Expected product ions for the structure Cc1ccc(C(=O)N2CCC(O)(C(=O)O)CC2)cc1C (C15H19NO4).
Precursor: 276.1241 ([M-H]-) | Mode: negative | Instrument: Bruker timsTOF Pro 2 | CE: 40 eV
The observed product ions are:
69.035 (7), 105.071 (3), 148.077 (100), 160.077 (4), 214.124 (6), 276.122 (5)
